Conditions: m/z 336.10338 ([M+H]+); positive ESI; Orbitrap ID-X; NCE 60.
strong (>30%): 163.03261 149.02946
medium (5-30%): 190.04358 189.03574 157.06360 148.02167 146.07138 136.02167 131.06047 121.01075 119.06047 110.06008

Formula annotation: C16H13N7S. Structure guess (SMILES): Cc1cccnc1Nc1nc(-c2cccc(-n3cnnn3)c2)cs1.
